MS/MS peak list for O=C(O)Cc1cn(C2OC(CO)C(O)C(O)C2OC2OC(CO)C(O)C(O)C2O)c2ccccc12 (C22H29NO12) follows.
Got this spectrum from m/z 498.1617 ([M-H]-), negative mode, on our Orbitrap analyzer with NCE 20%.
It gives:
498.1584 100 C22H28NO12-
454.1686 4 C21H28NO10-
336.1064 29
292.1171 42 C15H18NO5-
161.0453 5 C6H9O5-
130.0660 6 C9H8N-
119.0347 4 C4H7O4-
113.0241 5 C5H5O3-
101.0241 10 C4H5O3-
89.0242 6 C3H5O3-
71.0136 5 C3H3O2-
59.0136 5 C2H3O2-
